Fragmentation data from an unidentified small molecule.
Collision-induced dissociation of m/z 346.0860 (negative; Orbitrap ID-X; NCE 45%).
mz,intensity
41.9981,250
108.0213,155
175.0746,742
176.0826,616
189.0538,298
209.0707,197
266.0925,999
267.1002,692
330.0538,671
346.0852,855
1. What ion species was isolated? [M-H]-
2. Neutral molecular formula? C16H17N3O4S
3. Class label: Benzodiazines
4. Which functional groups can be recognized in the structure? methoxy; aniline nitrogen; sulfonamide; urea; benzene ring
5. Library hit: PFI-1
6. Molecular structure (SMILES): COc1ccccc1S(=O)(=O)Nc1ccc2c(c1)CN(C)C(=O)N2
